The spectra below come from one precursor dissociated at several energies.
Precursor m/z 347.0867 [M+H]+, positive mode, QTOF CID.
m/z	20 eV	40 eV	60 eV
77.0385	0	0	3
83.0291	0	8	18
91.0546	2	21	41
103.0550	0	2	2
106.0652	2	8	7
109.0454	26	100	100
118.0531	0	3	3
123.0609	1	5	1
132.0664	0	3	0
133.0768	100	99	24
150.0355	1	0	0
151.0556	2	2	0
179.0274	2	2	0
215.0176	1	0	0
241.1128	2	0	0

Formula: C17H15FN2O3S
Smiles: Cc1ccc(-c2noc(CS(=O)(=O)Cc3cccc(F)c3)n2)cc1
